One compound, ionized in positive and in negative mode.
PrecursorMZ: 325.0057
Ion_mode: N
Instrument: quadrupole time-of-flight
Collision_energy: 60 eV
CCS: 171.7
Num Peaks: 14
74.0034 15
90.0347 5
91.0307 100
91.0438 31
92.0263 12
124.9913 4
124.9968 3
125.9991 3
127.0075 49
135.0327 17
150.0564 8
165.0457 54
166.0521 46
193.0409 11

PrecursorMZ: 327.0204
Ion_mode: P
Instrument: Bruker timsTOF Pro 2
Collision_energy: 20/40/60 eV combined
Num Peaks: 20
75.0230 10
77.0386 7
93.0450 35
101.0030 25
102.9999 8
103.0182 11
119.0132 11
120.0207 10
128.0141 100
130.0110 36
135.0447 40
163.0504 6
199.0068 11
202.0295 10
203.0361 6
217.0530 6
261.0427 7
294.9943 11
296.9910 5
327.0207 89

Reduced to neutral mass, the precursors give 326.0130 from 325.0057 as [M-H]-; 326.0131 from 327.0204 as [M+H]+.
Predicted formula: C13H11ClN2O4S
For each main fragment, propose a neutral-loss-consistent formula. from the [M+H]+ precursor, 199.0068 C8H7O4S+; 135.0447 C8H7O2+; 103.0182 C7H3O+; 101.0030 C7HO+; 93.0450 C5H5N2+
Translate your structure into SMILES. COC(=O)c1cccc(S(=O)(=O)Nc2ncccc2Cl)c1
